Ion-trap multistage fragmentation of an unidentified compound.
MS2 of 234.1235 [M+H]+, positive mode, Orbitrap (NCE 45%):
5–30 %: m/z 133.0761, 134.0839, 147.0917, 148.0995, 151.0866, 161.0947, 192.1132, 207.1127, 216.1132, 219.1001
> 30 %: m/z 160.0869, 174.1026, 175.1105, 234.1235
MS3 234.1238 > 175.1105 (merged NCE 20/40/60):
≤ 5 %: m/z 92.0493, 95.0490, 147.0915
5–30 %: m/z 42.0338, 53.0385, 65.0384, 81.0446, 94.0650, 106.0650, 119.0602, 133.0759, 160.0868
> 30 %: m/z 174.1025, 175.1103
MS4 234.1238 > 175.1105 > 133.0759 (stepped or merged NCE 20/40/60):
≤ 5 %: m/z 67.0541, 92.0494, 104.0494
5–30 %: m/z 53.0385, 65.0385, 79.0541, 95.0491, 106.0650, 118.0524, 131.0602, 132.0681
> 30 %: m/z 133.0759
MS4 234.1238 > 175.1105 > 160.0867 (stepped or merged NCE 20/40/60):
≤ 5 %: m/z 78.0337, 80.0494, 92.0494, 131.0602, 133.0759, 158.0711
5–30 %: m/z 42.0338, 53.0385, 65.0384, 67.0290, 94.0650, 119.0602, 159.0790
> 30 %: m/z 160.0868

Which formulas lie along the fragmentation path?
C12H16N3O2+ -(C2H3O2)-> C10H13N3+ -(C2H4N)-> C8H9N2+
C12H16N3O2+ -(C2H3O2)-> C10H13N3+ -(CH3)-> C9H10N3+
{"formula": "C12H15N3O2", "smiles": "Cc1cc2nc(C)c(CCC(=O)O)c(C)n2n1"}
